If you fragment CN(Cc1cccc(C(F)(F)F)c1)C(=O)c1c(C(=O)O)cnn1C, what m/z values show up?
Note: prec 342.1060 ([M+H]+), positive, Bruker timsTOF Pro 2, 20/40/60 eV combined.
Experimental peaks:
strong (>30%): 159.0420 [C8H6F3+] 342.1067 [C15H15F3N3O3+]
medium (5-30%): 109.0451 [C7H6F+] 137.0398 141.0521 157.0470
